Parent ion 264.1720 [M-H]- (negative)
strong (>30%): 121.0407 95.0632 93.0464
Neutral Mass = 265.1790
Candidate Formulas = C14H23N3O2 (+0.9 ppm), C9H24ClN7 (+4.2 ppm), C7H20FN9O (+6.8 ppm); 7 CHNOPSFCl formulas within 10 ppm
Formula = C14H23N3O2
Precursor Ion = C14H22N3O2-
Smiles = CCCC1(CO)CCN(C(=O)Cc2cc(C)[nH]n2)C1
Instrument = Bruker timsTOF Pro 2
Collision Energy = 40 eV
Ccs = 165.4
